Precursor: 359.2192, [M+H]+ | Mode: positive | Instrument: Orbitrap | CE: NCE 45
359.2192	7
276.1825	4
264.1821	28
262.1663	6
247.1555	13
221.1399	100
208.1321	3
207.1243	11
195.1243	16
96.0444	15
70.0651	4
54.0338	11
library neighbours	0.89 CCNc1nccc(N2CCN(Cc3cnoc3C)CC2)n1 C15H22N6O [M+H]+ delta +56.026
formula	C18H26N6O2
fragments	264.1821 C13H22N5O+; 262.1663 C13H20N5O+; 247.1555 C13H19N4O+; 221.1399 C11H17N4O+; 207.1243 C10H15N4O+; 195.1243 C9H15N4O+; 96.0444 C5H6NO+; 54.0338 C3H4N+
smiles	c1(N2CCN(Cc3cnoc3C)CC2)cc(N2CCOCC2)nc(C)n1
